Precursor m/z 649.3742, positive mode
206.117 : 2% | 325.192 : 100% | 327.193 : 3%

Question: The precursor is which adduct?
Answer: [2M+H]+
Question: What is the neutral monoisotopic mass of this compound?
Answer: 324.1838
Question: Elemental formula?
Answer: C20H24N2O2
Question: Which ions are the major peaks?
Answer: 325.192 C20H25N2O2+
Question: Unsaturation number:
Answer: 10
Question: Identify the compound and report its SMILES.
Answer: C1(C)CN(C)c2ccccc2CN1C(=O)CCc1ccc(O)cc1
Question: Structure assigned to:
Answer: 1-(1,3-dimethyl-2,3,4,5-tetrahydro-1H-1,4-benzodiazepin-4-yl)-3-(4-hydroxyphenyl)propan-1-one
Question: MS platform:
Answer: Bruker timsTOF Pro 2
Question: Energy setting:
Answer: 20 eV
Question: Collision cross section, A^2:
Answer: 250.4
